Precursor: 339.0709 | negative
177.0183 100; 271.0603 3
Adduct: [M-H]-. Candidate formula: C15H16O9. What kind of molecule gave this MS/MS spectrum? Phenylpropanoids and polyketides > Coumarins and derivatives. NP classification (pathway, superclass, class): Shikimates and Phenylpropanoids > Coumarins > Simple coumarins. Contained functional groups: phenol; alcohol; glycoside; benzene ring. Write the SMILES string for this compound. O=c1ccc2cc(O)c(OC3OC(CO)C(O)C(O)C3O)cc2o1. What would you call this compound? Cichoriin. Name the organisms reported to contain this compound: Taraxacum officinale, Cichorium intybus and 3 more. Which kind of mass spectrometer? Orbitrap ID-X. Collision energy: NCE 30.
